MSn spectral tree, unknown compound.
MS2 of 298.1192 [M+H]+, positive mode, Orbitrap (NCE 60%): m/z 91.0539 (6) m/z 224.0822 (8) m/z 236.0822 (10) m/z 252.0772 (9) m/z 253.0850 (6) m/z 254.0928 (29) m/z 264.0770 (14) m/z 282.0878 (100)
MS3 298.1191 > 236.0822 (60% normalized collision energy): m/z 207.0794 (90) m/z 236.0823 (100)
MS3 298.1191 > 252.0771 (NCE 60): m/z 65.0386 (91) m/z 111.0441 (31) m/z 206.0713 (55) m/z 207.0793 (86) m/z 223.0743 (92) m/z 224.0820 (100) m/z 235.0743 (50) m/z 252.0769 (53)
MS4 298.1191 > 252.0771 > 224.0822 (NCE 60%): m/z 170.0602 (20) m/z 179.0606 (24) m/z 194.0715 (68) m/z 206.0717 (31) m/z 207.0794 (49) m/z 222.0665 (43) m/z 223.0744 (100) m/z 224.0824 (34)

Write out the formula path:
C16H16N3O3+ -(C2H6O2)-> C14H10N3O+
C16H16N3O3+ -(C2H6O)-> C14H10N3O2+ -(CO)-> C13H10N3O+
{"formula": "C16H15N3O3", "smiles": "COc1cc2ncnc(Nc3cccc(O)c3)c2cc1OC", "name": "whi-p180"}
